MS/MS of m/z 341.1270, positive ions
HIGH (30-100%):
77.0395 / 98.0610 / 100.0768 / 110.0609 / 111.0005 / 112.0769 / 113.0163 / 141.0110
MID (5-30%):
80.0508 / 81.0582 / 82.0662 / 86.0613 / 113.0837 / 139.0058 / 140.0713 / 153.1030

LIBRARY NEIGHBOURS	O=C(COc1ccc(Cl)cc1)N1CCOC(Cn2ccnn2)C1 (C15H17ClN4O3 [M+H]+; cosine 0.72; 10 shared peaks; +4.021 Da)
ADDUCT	[M+H]+
FORMULA	C16H21ClN2O4
FRAGMENTS	113.0163 C6H6Cl+, 111.0005 C6H4Cl+, 100.0768 C5H10NO+
SMILES	O=C(COc1ccccc1Cl)N1CC(O)C(N2CCOCC2)C1
INSTRUMENT	Bruker timsTOF Pro 2
COLLISION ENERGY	60 eV
CCS	170.6
